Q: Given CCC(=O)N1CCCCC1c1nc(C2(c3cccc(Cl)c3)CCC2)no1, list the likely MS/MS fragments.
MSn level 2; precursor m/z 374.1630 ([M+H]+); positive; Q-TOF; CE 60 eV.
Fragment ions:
minor [≤ 5 %] at m/z 137.0156 [C8H6Cl+] 115.0547 [C9H7+] 102.0468 [C8H6+].
intermediate [5–30 %] at m/z 130.0779 [C10H10+] 129.0704 [C10H9+] 125.0153 [C7H6Cl+].
dominant [> 30 %] at m/z 84.0812 [C5H10N+].
Collision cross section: 186.0
